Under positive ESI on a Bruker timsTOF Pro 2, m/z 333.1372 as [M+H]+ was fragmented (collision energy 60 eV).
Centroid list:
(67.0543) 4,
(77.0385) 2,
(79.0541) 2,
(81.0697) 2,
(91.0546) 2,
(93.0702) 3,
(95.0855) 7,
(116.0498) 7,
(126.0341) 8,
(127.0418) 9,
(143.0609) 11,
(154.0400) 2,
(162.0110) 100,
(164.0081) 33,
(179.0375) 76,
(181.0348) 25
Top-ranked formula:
C18H21ClN2O2
What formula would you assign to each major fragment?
179.0375 C9H8ClN2+, 162.0110 C9H5ClN+, 143.0609 C9H7N2+, 127.0418 C9H5N+, 126.0341 C9H4N+, 95.0855 C7H11+, 67.0543 C5H7+
SMILES:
CCC1CC(CC(=O)Nc2ccc3cccc(Cl)c3n2)CCO1
